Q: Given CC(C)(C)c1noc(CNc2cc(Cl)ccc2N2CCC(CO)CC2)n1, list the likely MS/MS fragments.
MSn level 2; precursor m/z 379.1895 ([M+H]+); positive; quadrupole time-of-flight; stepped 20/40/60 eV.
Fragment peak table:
strong (>30%): 253.111 [C13H18ClN2O+] 379.190 [C19H28ClN4O2+]
medium (5-30%): 153.023 [C7H6ClN2+] 167.038 [C8H8ClN2+] 207.069 [C11H12ClN2+] 237.080 [C12H14ClN2O+] 251.096 [C13H16ClN2O+] 323.128 [C15H20ClN4O2+]
